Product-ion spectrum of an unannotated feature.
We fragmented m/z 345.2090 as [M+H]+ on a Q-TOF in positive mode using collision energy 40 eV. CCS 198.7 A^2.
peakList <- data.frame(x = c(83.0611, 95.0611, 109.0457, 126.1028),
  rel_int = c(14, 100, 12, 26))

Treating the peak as [M+H]+ leaves a neutral of 345.2090 - 1.0073 = 344.2017 Da.
Formula: C19H25FN4O, +1.4 ppm, RDBE 9 (one of 33 candidates at 10 ppm).
Proposed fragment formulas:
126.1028 C6H12N3+, loss of C13H14FNO
109.0457 C7H6F+, loss of C12H20N4O; fluorobenzyl
83.0611 C4H7N2+, loss of C15H19FN2O
All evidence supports C19H25FN4O with the connectivity c1nn(C)cc1CN(C)C(=O)NC1CCC(c2ccc(F)cc2)CC1.
